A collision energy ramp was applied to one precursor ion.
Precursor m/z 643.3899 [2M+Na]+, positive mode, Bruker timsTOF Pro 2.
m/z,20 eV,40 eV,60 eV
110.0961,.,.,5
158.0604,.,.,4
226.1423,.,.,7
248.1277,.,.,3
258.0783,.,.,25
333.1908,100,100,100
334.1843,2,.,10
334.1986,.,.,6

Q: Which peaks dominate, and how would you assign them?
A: 333.1908 C15H26N4NaO3+
Q: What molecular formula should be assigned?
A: C15H26N4O3
Q: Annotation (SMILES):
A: CCOCC1CCCCN1C(=O)CCc1nc(N(C)C)no1
